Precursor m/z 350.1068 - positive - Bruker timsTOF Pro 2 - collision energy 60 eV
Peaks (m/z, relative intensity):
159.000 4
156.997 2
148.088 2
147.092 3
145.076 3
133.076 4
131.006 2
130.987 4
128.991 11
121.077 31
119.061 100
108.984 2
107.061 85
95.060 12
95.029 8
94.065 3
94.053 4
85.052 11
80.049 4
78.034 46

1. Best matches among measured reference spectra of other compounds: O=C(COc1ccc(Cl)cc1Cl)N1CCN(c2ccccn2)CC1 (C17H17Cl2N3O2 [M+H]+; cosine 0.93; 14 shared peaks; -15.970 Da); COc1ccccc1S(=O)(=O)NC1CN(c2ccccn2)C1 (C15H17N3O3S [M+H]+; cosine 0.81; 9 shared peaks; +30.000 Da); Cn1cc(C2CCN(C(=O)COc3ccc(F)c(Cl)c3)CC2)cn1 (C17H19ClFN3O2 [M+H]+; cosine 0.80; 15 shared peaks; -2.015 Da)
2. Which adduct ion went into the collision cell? [M+H]+
3. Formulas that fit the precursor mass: C17H17ClFN3O2 (+0.5 ppm), C15H21F2NO2S2 (+3.9 ppm), C11H19ClF3N3O4 (-6.0 ppm), C12H23ClF2NO4P (-7.5 ppm), C21H11N5O (+9.1 ppm); 81 CHNOPSFCl formulas within 10 ppm
4. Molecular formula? C17H17ClFN3O2
5. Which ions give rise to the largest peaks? 128.991 C6H3ClF+; 121.077 C7H9N2+; 119.061 C7H7N2+; 107.061 C6H7N2+; 95.060 C5H7N2+; 95.029 C6H4F+; 85.052 C4H7NO+; 78.034 C5H4N+
6. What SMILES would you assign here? O=C(COc1ccc(F)cc1Cl)N1CCN(c2ccccn2)CC1
